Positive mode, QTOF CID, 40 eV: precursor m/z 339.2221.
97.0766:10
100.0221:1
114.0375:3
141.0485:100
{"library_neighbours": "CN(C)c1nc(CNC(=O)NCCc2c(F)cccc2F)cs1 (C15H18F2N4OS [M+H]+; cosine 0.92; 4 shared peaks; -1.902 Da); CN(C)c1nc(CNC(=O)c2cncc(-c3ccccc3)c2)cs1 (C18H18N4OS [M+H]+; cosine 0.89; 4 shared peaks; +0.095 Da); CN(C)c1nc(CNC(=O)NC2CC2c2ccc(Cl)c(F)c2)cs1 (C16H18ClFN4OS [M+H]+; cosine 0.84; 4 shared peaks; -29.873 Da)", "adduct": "[M+H]+", "candidate_formulas": "C14H31FN4O2S (-1.0 ppm), C17H30N4OS (+2.3 ppm), C22H27FN2 (-3.0 ppm), C13H30N4O6 (-5.1 ppm), C16H34O5S (+6.3 ppm); 22 CHNOPSFCl formulas within 10 ppm", "formula": "C17H30N4OS", "precursor_ion": "C17H31N4OS+", "groups": "amide, secondary amine, piperidine, thiazole", "smiles": "n1c(CNC2CCN(C(=O)CC(C)(C)C)CC2)csc1N(C)C", "name": "1-[4-({[2-(dimethylamino)-1,3-thiazol-4-yl]methyl}amino)piperidin-1-yl]-3,3-dimethylbutan-1-one"}
